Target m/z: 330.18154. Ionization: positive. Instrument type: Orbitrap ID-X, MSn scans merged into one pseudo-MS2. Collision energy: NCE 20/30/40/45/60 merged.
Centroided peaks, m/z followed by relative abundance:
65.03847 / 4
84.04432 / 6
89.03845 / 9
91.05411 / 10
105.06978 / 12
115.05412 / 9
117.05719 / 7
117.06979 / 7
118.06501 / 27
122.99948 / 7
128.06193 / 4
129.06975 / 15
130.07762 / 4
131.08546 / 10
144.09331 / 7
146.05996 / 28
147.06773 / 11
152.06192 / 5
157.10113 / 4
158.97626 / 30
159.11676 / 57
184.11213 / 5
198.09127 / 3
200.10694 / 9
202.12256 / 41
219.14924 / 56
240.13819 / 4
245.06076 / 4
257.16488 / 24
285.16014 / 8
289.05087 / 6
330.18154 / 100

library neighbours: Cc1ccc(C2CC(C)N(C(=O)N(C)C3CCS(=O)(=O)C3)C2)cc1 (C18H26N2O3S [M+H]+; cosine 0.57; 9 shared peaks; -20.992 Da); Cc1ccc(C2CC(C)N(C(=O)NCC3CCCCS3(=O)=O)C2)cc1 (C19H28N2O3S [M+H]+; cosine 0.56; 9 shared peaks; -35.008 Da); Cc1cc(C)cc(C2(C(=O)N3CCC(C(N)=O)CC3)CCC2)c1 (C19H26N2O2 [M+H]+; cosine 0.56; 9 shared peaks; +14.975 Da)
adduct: [M+H]+
neutral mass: 329.1739
candidate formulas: C18H23N3O3 (+1.0 ppm), C12H29Cl2N5O (-2.0 ppm), C15H24FN3O4 (-2.5 ppm), C14H27F3NO2P (+3.4 ppm), C15H30ClF2NS (-3.9 ppm); 18 CHNOPSFCl formulas within 5 ppm
formula: C18H23N3O3
precursor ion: C18H24N3O3+
smiles: c1(CCCCCN)cccc2c1CN(C1CCC(=O)NC1=O)C2=O
name: Lenalidomide-C5-NH2
